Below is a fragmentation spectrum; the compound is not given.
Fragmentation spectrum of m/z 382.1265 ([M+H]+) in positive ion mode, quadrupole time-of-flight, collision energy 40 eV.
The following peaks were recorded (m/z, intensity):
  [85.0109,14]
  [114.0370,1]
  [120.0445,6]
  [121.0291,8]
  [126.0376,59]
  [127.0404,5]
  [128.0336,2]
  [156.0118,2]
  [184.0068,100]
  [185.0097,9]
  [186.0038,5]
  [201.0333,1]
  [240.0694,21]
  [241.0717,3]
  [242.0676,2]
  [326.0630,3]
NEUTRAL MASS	381.1181
FORMULA	C17H23N3O3S2
GROUPS	amide; sulfonamide; benzene ring; thiazole
SMILES	Cc1nc(CCNC(=O)c2ccc(S(=O)(=O)NC(C)(C)C)cc2)cs1
